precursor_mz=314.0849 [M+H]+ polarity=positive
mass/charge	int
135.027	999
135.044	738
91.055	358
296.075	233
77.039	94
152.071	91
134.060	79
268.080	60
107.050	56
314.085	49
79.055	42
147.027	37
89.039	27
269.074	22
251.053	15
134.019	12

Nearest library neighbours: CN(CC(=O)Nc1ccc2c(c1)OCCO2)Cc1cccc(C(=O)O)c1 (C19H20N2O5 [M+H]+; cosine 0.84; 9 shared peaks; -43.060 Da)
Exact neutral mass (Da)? 313.0773
Possible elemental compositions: C17H15NO3S (+1.1 ppm), C6H15ClF3N5O4 (+3.7 ppm), C13H15NO8 (-6.8 ppm), C16H18Cl2FN (-7.7 ppm), C11H15ClF3N3O2 (-9.2 ppm); 53 CHNOPSFCl formulas within 10 ppm
What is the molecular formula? C17H15NO3S
Give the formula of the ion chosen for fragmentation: C17H16NO3S+
Which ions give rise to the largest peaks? 296.075 C17H14NO2S+, 268.080 C16H14NOS+, 152.071 C8H10NO2+, 135.044 C8H7O2+, 135.027 C8H7S+, 134.060 C8H8NO+, 91.055 C7H7+, 77.039 C6H5+
Structure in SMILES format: O=C(O)c1cccc(CNC(=O)C2CSc3ccccc32)c1
Q: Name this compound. 3-{[(2,3-dihydro-1-benzothiophen-3-yl)formamido]methyl}benzoic acid
Instrument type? Bruker timsTOF Pro 2
Collision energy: 20/40/60 eV combined
CCS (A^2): 172.8
